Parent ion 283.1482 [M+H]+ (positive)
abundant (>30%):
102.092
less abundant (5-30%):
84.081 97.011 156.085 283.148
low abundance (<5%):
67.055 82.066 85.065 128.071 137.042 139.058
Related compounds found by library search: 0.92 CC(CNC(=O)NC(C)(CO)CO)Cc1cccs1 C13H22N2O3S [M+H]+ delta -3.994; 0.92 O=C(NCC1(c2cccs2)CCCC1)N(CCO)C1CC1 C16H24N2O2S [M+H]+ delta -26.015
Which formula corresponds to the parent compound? C14H22N2O2S
Key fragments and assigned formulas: 156.085 C8H14NS+; 128.071 C6H10NO2+; 102.092 C5H12NO+; 97.011 C5H5S+; 84.081 C5H10N+
Proposed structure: CC(CNC(=O)N1CCCC1CO)Cc1cccs1
Name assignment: (2R)-2-(hydroxymethyl)-N-[2-methyl-3-(thiophen-2-yl)propyl]pyrrolidine-1-carboxamide
Instrument: Bruker timsTOF Pro 2
Collision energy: 20/40/60 eV combined
